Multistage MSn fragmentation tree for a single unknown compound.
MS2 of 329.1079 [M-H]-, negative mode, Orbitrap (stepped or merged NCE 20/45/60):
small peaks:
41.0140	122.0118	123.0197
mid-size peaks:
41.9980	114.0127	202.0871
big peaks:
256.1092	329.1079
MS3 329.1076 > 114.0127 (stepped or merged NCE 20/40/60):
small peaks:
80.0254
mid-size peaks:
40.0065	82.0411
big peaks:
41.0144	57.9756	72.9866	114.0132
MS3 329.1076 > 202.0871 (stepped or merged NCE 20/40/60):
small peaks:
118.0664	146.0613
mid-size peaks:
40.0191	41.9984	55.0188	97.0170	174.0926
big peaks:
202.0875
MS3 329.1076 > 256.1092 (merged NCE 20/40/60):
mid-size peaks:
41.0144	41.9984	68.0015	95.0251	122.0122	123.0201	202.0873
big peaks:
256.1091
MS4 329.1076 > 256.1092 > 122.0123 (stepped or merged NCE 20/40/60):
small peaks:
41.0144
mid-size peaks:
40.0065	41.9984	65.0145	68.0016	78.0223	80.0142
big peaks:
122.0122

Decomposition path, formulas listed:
C16H17N4O2S- -(C13H13NO2)-> C3H4N3S-
C16H17N4O2S- -(C4H5N3S)-> C12H12NO2-
Question: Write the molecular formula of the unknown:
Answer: C16H18N4O2S
Question: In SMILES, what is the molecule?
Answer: O=C(Nc1nnc(C)s1)C1CC(=O)N(C(C)c2ccccc2)C1
